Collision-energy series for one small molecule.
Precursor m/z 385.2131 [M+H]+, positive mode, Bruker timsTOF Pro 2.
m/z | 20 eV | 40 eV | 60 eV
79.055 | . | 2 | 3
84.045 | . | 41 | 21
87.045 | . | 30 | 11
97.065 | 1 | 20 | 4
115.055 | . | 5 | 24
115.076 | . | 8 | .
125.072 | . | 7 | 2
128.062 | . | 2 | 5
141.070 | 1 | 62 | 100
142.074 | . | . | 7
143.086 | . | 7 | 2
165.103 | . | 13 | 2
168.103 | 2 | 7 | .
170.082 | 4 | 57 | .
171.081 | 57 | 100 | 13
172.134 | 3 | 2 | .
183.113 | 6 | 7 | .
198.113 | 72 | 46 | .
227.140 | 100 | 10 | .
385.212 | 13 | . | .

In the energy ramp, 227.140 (C11H19N2O3+) starts as the base peak and 141.070 (C11H9+) ends as it.
FRAGMENTS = 227.140 C11H19N2O3+; 198.113 C10H16NO3+; 171.081 C12H11O+; 170.082 C8H12NO3+; 165.103 C9H13N2O+; 141.070 C11H9+; 115.055 C9H7+; 97.065 C6H9O+
FORMULA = C22H28N2O4
SMILES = COc1ccc2ccccc2c1CNC(=O)N1CC(C)OC2(CCOCC2)C1
